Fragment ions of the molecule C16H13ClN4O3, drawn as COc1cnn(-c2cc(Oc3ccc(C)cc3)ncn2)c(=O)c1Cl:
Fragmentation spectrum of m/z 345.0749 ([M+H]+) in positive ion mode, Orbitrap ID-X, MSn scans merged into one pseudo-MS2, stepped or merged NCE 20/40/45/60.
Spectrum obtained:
345.0747 (100%) "C16H14ClN4O3+", 161.0113 (38%) "C5H6ClN2O2+", 176.0706 (16%), 237.0174 (12%) "C9H6ClN4O2+", 109.0647 (10%) "C7H9O+", 188.0221 (9%), 145.9877 (8%) "C4H3ClN2O2+", 160.0272 (7%), 91.0541 (7%) "C7H7+", 118.0650 (7%), 170.0116 (5%), 119.0603 (4%), 117.9927 (4%) "C3H3ClN2O+", 65.0385 (3%) "C5H5+", 135.0440 (3%), 100.9662 (3%), 117.0087 (3%), 185.0710 (3%) "C11H9N2O+", 62.9631 (3%), 130.0651 (3%)
